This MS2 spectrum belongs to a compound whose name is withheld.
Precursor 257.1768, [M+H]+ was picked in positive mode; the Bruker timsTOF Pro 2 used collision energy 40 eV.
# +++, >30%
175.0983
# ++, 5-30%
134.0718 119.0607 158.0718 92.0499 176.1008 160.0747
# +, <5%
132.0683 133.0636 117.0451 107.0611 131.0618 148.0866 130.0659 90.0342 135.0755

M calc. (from [M+H]+): 257.1768 - 1.0073 = 256.1695 Da
My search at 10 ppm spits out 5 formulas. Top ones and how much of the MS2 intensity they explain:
C12H21FN4O -1.6 ppm, 7%
C15H20N4 +2.8 ppm, 96%
C14H25ClN2 -4.3 ppm, 2%
C9H22F2N4O2 -6.1 ppm, 0%
C14H24O4 +8.1 ppm, 47%
Fragment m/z 92.0499 (C6H6N+) is derivable from C15H20N4 only; C14H24O4 lacks the atoms for it.
Best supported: C15H20N4, mass error +2.8 ppm, RDBE 8.
Main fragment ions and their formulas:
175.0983 C9H11N4+, loss of C6H10
160.0747 C8H8N4+, loss of C7H13
158.0718 C9H8N3+, loss of C6H13N
130.0659 C9H8N+, loss of C6H13N3
92.0499 C6H6N+, loss of C9H15N3
The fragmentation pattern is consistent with C1CCC1C(C)Nc1cccc(-c2ncn(C)n2)c1, formula C15H20N4.
